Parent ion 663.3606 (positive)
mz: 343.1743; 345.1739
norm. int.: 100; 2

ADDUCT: [2M+Na]+
NEUTRAL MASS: 320.1848
FORMULA: C16H24N4O3
INSTRUMENT: Bruker timsTOF Pro 2
COLLISION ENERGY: 20 eV
CCS: 255.8
